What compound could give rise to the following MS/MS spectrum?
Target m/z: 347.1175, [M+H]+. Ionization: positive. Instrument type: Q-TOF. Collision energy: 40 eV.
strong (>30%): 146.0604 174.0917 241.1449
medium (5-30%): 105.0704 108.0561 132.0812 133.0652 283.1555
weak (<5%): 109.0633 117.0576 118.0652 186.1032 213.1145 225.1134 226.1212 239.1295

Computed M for [M+H]+: 347.1175 - 1.0073 = 346.1102
Got 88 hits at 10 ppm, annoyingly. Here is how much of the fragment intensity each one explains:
C16H18N4O3S +0.8 ppm, 100%
C13H19FN4O4S -2.5 ppm, 99%
C10H19N8O2PS +3.7 ppm, 100%
C14H23N2O4PS -4.0 ppm, 100%
Tie-break: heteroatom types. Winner C16H18N4O3S (+0.8 ppm, RDBE 10); runner-up C10H19N8O2PS needs more element kinds.
Interpretation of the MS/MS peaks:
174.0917 C11H12NO+, loss of C5H7N3O2S
146.0604 C9H8NO+, loss of C7H11N3O2S
132.0812 C9H10N+, loss of C7H9N3O3S
117.0576 C8H7N+, loss of C8H12N3O3S
108.0561 C5H6N3+, loss of C11H13NO3S
105.0704 C8H9+, loss of C8H10N4O3S
Putative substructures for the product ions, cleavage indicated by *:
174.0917 *c1ccc2c(c1)N(C(C)=O)CCC2
132.0812 *c1ccc2c(c1)N(*)CCC2
108.0561 *N(C)c1cccnn1
Solution: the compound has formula C16H18N4O3S and SMILES CC(=O)N1CCCc2ccc(S(=O)(=O)N(C)c3cccnn3)cc21.
